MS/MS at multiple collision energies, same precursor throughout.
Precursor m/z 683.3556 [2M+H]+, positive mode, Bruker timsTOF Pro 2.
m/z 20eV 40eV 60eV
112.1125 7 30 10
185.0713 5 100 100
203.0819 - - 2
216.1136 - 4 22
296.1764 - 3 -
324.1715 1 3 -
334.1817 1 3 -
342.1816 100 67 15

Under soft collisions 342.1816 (C19H24N3O3+) leads; under hard collisions 185.0713 (C11H9N2O+) leads.
- What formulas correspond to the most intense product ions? 342.1816 C19H24N3O3+; 216.1136 C12H14N3O+; 185.0713 C11H9N2O+; 112.1125 C7H14N+
- Elemental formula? C19H23N3O3
- SMILES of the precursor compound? c1ccccc1-n1cc(C(=O)N(C)C2(C(=O)O)CCCCC2)c(C)n1
- Proper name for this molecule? 1-(N-methyl-3-methyl-1-phenyl-1H-pyrazole-4-amido)cyclohexane-1-carboxylic acid
